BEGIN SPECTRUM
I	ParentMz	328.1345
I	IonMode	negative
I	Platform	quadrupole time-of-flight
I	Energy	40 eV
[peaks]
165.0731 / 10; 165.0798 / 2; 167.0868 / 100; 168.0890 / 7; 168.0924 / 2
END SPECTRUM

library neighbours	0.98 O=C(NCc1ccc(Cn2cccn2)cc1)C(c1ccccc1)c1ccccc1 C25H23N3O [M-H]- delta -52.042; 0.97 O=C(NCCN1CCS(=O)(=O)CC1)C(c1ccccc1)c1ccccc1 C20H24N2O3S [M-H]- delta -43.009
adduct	[M-H]-
formula	C22H19NO2
groups	amide; benzene ring
smiles	c1ccc(C(C(=O)NC2COc3ccccc32)c2ccccc2)cc1
